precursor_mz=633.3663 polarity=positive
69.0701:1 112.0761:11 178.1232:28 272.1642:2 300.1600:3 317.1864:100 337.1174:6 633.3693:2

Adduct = [2M+H]+
Neutral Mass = 316.1787
Formula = C18H24N2O3
Precursor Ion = C36H49N4O6+
Smiles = c12cc(OC)ccc1N(C(=O)C1CCCCC(=O)N1)CCCC2
Instrument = Bruker timsTOF Pro 2
Collision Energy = stepped 20/40/60 eV
Ccs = 263.4
